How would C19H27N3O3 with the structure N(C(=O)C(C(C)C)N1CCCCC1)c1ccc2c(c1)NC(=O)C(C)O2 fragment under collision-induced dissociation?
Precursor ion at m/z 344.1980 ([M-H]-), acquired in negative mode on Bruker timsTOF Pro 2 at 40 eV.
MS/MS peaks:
148.028|100 <C7H4N2O2->
288.172|36 <C16H22N3O2->
301.193|29 <C18H25N2O2->
344.198|8 <C19H26N3O3->
176.058|7 <C9H8N2O2->
316.205|2 <C18H26N3O2->
